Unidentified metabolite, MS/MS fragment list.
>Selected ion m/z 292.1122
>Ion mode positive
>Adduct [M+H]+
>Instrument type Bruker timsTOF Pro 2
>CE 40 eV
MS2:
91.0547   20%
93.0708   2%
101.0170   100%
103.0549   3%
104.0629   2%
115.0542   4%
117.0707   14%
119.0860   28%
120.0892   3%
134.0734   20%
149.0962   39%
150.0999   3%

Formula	C14H17N3O2S
Smiles	c1(OC)ccc(C)cc1CCNC(=O)c1snnc1C
